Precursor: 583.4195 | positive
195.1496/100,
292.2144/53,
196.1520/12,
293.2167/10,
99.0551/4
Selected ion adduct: [2M+H]+. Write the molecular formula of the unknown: C15H25N5O. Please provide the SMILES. CCc1nncn1CCNC(=O)N1CCC2CCCCC21. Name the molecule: N-[2-(3-ethyl-4H-1,2,4-triazol-4-yl)ethyl]-octahydro-1H-indole-1-carboxamide. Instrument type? Bruker timsTOF Pro 2. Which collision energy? stepped 20/40/60 eV. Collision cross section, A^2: 240.9.
